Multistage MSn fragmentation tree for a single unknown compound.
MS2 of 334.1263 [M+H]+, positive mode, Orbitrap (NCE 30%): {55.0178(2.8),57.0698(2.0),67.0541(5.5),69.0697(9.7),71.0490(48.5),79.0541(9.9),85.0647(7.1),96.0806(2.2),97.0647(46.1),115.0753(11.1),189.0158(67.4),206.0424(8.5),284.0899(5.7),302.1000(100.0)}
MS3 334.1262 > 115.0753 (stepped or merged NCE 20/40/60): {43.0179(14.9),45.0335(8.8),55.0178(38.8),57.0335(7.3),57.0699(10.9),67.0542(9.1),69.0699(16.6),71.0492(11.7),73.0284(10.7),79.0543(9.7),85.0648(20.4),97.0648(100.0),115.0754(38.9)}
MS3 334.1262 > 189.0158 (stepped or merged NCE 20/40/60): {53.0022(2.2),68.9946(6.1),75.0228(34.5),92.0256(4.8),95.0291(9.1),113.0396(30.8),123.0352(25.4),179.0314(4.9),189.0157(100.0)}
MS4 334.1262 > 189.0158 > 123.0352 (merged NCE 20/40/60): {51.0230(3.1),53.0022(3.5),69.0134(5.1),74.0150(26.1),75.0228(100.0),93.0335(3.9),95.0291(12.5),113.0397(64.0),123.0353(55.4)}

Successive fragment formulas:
C15H19F3NO4+ -(C9H8F3NO2)-> C6H11O2+
C15H19F3NO4+ -(C7H15NO2)-> C8H4F3O2+
{"formula": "C15H18F3NO4", "smiles": "COCC(NC(=O)c1ccc(OC(F)(F)F)cc1)C1CCCO1"}
